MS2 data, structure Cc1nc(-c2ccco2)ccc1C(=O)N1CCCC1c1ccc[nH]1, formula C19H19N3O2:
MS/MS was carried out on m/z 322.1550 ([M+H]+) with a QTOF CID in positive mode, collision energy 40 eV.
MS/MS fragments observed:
MZ,int,ion
77.039,0.02,C6H5+
80.049,0.03,C5H6N+
91.054,0.02,C7H7+
93.070,0.04,C7H9+
103.055,0.13,C8H7+
118.065,0.02,C8H8N+
120.081,0.24,C8H10N+
130.066,0.18,C9H8N+
131.050,0.05,
140.050,0.05,C10H6N+
158.061,0.46,C10H8NO+
186.055,1.00,C11H8NO2+
188.068,0.06,
203.082,0.05,C11H11N2O2+
253.097,0.02,C15H13N2O2+
Ion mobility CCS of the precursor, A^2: 174.5
